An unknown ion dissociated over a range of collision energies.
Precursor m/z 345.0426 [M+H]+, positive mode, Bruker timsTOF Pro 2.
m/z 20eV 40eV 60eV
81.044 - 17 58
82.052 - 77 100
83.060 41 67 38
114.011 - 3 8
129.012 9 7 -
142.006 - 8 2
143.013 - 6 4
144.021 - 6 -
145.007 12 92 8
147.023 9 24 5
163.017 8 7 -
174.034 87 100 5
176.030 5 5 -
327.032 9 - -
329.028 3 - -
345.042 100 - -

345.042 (C12H14ClN4O4S+) dominates at low energy and 82.052 (C4H6N2+) at high energy.
- Fragment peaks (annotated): 174.034 C5H8N3O2S+; 145.007 C4H5N2O2S+; 83.060 C4H7N2+; 82.052 C4H6N2+; 81.044 C4H5N2+
- Composition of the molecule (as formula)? C12H13ClN4O4S
- Proposed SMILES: Cn1cnc(S(=O)(=O)NCC(=O)Nc2ccc(Cl)cc2O)c1
- Name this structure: N-(4-chloro-2-hydroxyphenyl)-2-(1-methyl-1H-imidazole-4-sulfonamido)acetamide
